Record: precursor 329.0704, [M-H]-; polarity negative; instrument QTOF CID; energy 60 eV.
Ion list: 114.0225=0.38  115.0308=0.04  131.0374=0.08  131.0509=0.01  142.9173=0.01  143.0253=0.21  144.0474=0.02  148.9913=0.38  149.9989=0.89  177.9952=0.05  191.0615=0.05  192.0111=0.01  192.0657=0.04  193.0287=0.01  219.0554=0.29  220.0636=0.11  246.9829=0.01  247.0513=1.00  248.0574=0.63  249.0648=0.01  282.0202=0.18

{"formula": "C17H15ClN2O3", "smiles": "O=c1[nH]c(Cc2ccc(OCCO)cc2)nc2ccc(Cl)cc12"}
